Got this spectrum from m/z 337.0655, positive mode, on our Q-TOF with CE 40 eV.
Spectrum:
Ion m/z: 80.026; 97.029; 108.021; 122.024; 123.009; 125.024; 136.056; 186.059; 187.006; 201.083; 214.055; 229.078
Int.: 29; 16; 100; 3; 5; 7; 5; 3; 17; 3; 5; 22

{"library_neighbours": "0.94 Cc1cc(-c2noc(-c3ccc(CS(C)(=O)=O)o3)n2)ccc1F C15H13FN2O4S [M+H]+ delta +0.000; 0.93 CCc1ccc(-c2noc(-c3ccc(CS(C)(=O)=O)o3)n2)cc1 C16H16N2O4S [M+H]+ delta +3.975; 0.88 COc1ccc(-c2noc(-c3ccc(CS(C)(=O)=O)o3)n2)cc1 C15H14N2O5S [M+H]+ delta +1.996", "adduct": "[M+H]+", "neutral_mass": "336.0580", "candidate_formulas": "C15H13FN2O4S (+0.6 ppm), C11H22Cl2O5S (+5.1 ppm), C13H12F4N2O2S (+7.9 ppm), C9H22Cl2N4OS2 (-8.9 ppm), C12H23Cl2FOS2 (+9.2 ppm); 114 CHNOPSFCl formulas within 10 ppm", "formula": "C15H13FN2O4S", "smiles": "Cc1ccc(-c2noc(-c3ccc(CS(C)(=O)=O)o3)n2)cc1F"}
